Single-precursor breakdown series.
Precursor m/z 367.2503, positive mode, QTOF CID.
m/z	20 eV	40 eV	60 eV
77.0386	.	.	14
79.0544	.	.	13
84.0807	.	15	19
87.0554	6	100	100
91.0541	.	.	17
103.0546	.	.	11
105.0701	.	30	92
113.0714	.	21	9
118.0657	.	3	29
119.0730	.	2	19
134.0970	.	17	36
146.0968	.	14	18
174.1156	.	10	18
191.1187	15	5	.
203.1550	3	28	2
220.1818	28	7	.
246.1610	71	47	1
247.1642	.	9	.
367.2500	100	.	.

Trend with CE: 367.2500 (C22H31N4O+) dominant early, 87.0554 (C3H7N2O+) dominant late.
{"adduct": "[M+H]+", "formula": "C22H30N4O", "smiles": "Cc1cccc(N2CCN(CCNC(=O)NC(C)c3ccccc3)CC2)c1"}
